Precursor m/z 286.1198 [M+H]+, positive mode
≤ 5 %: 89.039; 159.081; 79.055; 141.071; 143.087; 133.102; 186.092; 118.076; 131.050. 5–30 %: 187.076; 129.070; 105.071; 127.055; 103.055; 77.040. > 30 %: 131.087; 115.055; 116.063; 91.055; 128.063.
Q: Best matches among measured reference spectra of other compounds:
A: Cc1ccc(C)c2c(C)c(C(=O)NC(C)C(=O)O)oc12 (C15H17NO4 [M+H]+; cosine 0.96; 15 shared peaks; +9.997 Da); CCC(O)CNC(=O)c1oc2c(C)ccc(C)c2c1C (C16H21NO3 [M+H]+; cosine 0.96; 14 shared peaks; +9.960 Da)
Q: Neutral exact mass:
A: 285.1113
Q: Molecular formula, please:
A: C15H15N3O3
Q: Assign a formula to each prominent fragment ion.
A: 131.087 C10H11+, 116.063 C9H8+, 115.055 C9H7+
Q: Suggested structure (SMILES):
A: o1nc(C)c(NC(=O)c2oc3cc(C)c(C)cc3c2C)n1
Q: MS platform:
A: Bruker timsTOF Pro 2
Q: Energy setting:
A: 60 eV
